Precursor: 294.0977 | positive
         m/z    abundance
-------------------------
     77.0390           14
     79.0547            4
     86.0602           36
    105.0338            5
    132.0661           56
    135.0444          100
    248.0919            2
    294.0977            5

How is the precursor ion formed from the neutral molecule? [M+H]+. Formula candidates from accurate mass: C14H15NO6 (+1.7 ppm), C11H16FNO7 (-2.2 ppm), C8H16N5O5P (+5.2 ppm), C13H10F3N5 (+5.4 ppm), C14H16ClN3O2 (-9.1 ppm); 33 CHNOPSFCl formulas within 10 ppm. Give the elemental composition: C14H15NO6. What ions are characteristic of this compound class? 135.0444 = methylenedioxybenzyl or methoxybenzoyl; 77.0390 = phenyl. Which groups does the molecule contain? carboxylic acid, amide, benzene ring, morpholine. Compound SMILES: O=C(O)C1COCCN1C(=O)Cc1ccc2c(c1)OCO2. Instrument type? Bruker timsTOF Pro 2. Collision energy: stepped 20/40/60 eV. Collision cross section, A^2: 164.3.
